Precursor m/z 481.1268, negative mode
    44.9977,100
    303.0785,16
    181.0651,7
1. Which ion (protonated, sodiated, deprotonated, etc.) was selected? [M+HCOO]-
2. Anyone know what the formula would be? C22H25ClO7
3. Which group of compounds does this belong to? Benzenoids > Benzene and substituted derivatives > Diphenylmethanes
4. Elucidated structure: CCOc1ccc(Cc2cc(C34OCC(CO)(O3)C(O)C(O)C4O)ccc2Cl)cc1
5. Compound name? Ertugliflozin
6. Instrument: Orbitrap ID-X
7. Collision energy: NCE 60%
